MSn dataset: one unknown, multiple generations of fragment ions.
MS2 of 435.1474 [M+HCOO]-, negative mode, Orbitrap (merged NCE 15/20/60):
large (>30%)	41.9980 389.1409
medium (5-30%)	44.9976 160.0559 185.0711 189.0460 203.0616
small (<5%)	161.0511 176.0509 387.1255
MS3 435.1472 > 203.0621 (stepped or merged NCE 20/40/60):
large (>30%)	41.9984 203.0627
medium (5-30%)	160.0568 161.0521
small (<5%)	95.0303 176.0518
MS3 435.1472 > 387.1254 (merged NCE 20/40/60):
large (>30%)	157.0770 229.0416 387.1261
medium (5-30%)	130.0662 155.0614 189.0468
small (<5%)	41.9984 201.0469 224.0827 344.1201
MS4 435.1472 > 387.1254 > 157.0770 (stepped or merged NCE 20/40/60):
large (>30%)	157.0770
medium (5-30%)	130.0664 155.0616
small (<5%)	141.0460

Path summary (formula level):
C23H20FN4O4- -(C12H12N2O3)-> C11H8FN2O-
Q: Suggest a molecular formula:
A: C22H19FN4O2
Q: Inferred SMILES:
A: c1c(-c2ccc(F)cc2)ncn(CC(=O)NCCc2c[nH]c3ccccc23)c1=O
